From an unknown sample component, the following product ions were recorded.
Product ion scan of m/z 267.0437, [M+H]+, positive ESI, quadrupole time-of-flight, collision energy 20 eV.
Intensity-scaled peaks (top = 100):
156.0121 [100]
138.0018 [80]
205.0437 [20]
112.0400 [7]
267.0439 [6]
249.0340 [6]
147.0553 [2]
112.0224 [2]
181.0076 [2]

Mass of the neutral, [M+H]+ basis: 267.0437 - 1.0073 = 266.0364 Da
Taking C11H10N2O4S from the 45 candidates at 10 ppm (+1.1 ppm error, RDBE 8).
Interpreting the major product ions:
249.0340 C11H9N2O3S+, loss of water (H2O)
205.0437 C10H9N2OS+, loss of CH2O3
156.0121 C6H6NO2S+, loss of C5H5NO2
138.0018 C6H4NOS+, loss of C5H7NO3
112.0400 C5H6NO2+, loss of C6H5NO2S
Possible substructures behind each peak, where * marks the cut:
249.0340 *C(=O)c1csc(CCNC(=O)c2ccco2)n1
156.0121 *CCc1nc(C(=O)O)cs1
138.0018 *CCc1nc(C(*)=O)cs1
112.0400 *NC(=O)c1ccco1
What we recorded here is 2-{2-[(furan-2-yl)formamido]ethyl}-1,3-thiazole-4-carboxylic acid, with formula C11H10N2O4S and SMILES O=C(O)c1csc(CCNC(=O)c2ccco2)n1.
